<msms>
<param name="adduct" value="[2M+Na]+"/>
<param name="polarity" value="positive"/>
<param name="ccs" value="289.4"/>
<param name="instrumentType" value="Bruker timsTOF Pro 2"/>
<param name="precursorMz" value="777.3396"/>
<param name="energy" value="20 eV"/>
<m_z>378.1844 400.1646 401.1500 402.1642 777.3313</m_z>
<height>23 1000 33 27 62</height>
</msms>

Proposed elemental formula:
C22H23N3O3
